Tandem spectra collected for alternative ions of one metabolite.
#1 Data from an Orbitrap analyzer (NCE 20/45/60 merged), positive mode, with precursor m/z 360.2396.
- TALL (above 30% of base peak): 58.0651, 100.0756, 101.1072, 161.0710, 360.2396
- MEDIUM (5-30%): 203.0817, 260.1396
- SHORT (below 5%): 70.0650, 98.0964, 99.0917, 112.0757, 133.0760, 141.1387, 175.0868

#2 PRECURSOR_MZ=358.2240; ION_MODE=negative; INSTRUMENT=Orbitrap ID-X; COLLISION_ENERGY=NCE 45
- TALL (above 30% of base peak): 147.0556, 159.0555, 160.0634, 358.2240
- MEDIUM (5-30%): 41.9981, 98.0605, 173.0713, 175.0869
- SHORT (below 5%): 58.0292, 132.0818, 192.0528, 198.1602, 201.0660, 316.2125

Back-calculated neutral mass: 359.2323 from 360.2396 as [M+H]+; 359.2313 from 358.2240 as [M-H]-.
Q: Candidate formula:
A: C19H29N5O2
Q: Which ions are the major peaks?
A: from the [M-H]- precursor, 175.0869 C10H11N2O-; 159.0555 C9H7N2O-; 147.0556 C8H7N2O-; 98.0605 C5H8NO-; 41.9981 CNO-
Q: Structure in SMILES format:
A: C1CN(C)CCN1C(C)CNC(=O)CCc1c(C)[nH]c(=O)c(C#N)c1C
